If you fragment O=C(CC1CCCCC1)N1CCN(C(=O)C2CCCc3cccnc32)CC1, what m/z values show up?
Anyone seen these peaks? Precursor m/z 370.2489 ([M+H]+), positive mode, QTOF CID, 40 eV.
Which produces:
strong (>30%): 132.081 [C9H10N+] 160.076 [C10H10NO+] 246.161 [C14H20N3O+]
medium (5-30%): 87.092 [C4H11N2+] 117.058 [C8H7N+] 211.181 [C12H23N2O+] 370.250 [C22H32N3O2+]
weak (<5%): 97.102 [C7H13+]
